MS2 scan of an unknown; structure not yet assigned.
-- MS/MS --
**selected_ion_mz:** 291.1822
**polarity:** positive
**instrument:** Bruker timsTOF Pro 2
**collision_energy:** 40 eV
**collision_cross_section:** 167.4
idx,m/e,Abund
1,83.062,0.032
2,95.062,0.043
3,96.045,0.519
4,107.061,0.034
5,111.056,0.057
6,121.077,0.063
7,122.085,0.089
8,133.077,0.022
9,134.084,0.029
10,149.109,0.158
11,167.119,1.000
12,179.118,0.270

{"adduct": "[M+H]+", "precursor_ion": "C15H23N4O2+", "formula": "C15H22N4O2", "smiles": "Cc1ncc(CNCC2CCCOC2c2nccn2C)o1"}
